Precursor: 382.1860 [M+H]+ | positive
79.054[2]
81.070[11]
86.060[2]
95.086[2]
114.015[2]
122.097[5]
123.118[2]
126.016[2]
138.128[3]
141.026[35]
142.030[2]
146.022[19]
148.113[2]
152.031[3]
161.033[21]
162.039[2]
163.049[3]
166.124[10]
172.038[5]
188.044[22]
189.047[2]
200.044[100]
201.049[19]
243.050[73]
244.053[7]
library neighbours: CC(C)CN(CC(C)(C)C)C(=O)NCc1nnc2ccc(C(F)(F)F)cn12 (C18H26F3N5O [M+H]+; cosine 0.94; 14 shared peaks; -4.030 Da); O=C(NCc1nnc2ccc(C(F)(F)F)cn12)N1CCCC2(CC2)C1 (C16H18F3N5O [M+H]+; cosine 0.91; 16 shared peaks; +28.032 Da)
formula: C18H22F3N5O
precursor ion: C18H23F3N5O+
fragments: 243.050 C9H6F3N4O+; 200.044 C8H5F3N3+; 188.044 C7H5F3N3+
smiles: O=C(NCc1nnc2ccc(C(F)(F)F)cn12)N1CCCC12CCCCC2
instrument: Bruker timsTOF Pro 2
collision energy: 60 eV
ccs: 187.9
